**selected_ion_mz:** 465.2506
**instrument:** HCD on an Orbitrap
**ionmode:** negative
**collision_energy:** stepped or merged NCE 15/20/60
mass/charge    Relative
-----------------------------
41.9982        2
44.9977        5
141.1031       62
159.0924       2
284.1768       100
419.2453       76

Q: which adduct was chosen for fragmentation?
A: [M+HCOO]-
Q: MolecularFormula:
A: C25H32N4O2
Q: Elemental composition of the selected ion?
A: C26H33N4O4-
Q: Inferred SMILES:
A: Cc1[nH]c(C(=O)N2CCC(CC(=O)NCCc3c[nH]c4ccccc34)CC2)c(C)c1C
Q: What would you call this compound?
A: N-[2-(1H-indol-3-yl)ethyl]-2-[1-(3,4,5-trimethyl-1H-pyrrole-2-carbonyl)piperidin-4-yl]acetamide
